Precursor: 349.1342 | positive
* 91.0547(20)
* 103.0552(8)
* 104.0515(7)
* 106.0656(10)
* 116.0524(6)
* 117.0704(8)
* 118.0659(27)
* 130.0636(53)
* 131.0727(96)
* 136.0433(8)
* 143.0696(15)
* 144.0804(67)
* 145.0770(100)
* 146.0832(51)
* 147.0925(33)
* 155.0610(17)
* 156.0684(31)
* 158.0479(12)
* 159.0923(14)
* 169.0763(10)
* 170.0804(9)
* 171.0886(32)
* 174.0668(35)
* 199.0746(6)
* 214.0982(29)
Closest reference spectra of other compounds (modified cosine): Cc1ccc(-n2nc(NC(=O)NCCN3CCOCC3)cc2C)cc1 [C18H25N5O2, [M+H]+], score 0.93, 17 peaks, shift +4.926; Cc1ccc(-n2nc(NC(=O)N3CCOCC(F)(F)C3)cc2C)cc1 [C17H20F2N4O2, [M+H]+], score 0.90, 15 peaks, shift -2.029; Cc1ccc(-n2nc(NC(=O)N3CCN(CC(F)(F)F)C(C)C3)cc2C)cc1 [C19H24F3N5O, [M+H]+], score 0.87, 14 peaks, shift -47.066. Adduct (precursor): [M+H]+. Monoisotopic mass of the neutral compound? 348.1256. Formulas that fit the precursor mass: C16H17F5N2O (+2.4 ppm), C16H20N4O3S (+3.8 ppm), C11H24ClF2N4O2P (-7.0 ppm); 85 CHNOPSFCl formulas within 10 ppm. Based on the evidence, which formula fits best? C16H20N4O3S. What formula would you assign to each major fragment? 214.0982 C12H12N3O+, 174.0668 C9H8N3O+, 159.0923 C10H11N2+, 155.0610 C10H7N2+, 91.0547 C7H7+. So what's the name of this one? N-[5-methyl-1-(4-methylphenyl)-1H-pyrazol-3-yl]-1,1-dioxo-1lambda6-thiomorpholine-4-carboxamide. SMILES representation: Cc1ccc(-n2nc(NC(=O)N3CCS(=O)(=O)CC3)cc2C)cc1. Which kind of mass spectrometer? Bruker timsTOF Pro 2. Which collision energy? 60 eV. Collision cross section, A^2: 190.5.
